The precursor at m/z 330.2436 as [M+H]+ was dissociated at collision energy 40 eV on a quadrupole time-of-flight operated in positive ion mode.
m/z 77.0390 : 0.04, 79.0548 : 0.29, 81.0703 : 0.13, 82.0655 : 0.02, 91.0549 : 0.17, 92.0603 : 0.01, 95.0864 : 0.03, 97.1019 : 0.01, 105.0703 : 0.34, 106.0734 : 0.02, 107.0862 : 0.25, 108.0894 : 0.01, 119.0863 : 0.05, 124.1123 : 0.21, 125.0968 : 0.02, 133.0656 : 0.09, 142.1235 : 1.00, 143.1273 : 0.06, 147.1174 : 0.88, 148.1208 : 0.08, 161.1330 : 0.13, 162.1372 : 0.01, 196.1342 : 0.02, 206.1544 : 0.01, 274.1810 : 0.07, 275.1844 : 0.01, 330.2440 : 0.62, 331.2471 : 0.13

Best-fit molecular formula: C21H31NO2
Annotated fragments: 147.1174 C11H15+; 142.1235 C8H16NO+; 107.0862 C8H11+; 105.0703 C8H9+; 79.0548 C6H7+
Give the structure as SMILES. C(C)(C)Cc1ccc(CCC(=O)N2C3CCC2CC(CO)C3)cc1
